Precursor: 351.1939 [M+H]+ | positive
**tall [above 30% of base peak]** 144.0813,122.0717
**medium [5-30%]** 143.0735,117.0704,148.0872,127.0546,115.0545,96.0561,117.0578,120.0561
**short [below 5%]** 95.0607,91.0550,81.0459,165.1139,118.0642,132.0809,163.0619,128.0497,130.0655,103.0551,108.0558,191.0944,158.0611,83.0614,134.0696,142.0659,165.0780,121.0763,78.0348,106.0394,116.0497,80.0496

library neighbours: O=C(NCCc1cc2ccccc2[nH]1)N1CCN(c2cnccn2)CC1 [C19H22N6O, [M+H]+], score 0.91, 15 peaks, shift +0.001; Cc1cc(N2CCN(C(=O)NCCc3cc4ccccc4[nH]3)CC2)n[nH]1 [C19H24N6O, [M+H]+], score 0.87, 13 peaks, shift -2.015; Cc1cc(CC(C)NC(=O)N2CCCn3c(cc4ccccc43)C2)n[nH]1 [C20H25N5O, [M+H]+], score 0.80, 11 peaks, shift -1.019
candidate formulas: C19H22N6O (+3.2 ppm), C15H28ClFN4O2 (-5.3 ppm), C16H28F2N2O2S (+7.6 ppm); 41 CHNOPSFCl formulas within 10 ppm
formula: C19H22N6O
fragments: 148.0872 C8H10N3+; 144.0813 C10H10N+; 143.0735 C10H9N+; 127.0546 C10H7+; 122.0717 C6H8N3+; 117.0578 C8H7N+; 115.0545 C9H7+; 96.0561 C4H6N3+
groups: urea, benzene ring, indole, piperazine
smiles: O=C(NCCc1cc2ccccc2[nH]1)N1CCN(c2cccnn2)CC1
instrument: Bruker timsTOF Pro 2
collision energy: 60 eV
ccs: 173.1
